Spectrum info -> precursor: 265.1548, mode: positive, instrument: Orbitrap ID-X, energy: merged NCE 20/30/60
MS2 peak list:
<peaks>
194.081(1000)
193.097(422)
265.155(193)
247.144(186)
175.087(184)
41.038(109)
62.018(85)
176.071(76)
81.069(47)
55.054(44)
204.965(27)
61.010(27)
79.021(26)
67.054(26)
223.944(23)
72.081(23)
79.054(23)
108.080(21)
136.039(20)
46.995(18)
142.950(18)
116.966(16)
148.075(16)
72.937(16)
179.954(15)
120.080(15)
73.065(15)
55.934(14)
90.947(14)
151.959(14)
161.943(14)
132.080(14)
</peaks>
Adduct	[M+H]+
Precursor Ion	C14H21N2O3+
Neutral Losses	H2O (water) to 247.144
Formula	C14H20N2O3
Groups	amide, alcohol, pyridine
Smiles	Cc1cc(=O)c(C(=O)NC(C)(C)CO)cn1C1CC1
